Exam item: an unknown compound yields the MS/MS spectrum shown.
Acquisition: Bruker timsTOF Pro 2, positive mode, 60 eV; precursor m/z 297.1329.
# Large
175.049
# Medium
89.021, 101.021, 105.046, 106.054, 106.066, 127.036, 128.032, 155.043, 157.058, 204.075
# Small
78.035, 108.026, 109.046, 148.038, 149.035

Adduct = [M+H]+
Formula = C14H15F3N4
Smiles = FC(F)(F)c1n[nH]c2c1CN(CCc1ccccn1)CC2
